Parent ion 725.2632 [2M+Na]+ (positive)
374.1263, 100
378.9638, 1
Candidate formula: C23H17N3O
What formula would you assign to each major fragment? 374.1263 C23H17N3NaO+
Instrument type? Bruker timsTOF Pro 2
Collision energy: 20 eV
Collision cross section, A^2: 271.8
